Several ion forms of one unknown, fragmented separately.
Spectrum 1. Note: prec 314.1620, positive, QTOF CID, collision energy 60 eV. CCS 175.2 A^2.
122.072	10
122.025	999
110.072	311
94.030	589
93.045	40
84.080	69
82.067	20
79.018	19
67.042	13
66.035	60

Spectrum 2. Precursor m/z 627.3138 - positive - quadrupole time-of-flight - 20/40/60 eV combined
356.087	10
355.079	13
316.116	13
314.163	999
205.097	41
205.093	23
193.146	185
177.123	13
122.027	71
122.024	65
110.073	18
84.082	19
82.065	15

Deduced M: 313.1547 from 314.1620 as [M+H]+, 313.1533 from 627.3138 as [2M+H]+.
Which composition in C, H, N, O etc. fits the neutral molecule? C16H19N5O2
Interpreted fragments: from the [2M+H]+ precursor, 314.163 C16H20N5O2+, 205.097 C11H13N2O2+, 193.146 C10H17N4+, 122.024 C6H4NO2+
Exam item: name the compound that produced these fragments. 5-{4-[(6-methylpyridazin-3-yl)amino]piperidine-1-carbonyl}pyridin-2-ol
Suggested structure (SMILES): Cc1ccc(NC2CCN(C(=O)c3ccc(O)nc3)CC2)nn1
